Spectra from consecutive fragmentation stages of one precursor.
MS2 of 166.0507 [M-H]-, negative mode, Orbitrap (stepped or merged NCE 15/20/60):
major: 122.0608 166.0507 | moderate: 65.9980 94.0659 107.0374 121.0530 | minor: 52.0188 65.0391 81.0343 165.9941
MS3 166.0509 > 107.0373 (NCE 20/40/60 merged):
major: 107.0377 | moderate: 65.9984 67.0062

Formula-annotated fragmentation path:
C8H8NO3- -(C2H3O2)-> C6H5NO-
Q: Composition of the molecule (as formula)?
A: C8H9NO3
Q: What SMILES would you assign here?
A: Cc1noc(C2CC2)c1C(=O)O
